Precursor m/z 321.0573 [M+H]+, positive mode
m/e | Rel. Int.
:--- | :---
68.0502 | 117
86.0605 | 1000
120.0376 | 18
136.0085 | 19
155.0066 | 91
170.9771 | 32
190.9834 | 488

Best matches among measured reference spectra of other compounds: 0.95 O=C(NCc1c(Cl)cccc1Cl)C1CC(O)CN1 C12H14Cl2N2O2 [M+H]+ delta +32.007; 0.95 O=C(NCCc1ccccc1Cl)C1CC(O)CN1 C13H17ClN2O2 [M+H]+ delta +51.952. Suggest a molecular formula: C13H15Cl2FN2O2. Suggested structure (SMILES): CC(NC(=O)C1CC(O)CN1)c1c(Cl)ccc(F)c1Cl. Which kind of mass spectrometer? Bruker timsTOF Pro 2. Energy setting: 40 eV. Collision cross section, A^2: 170.8.
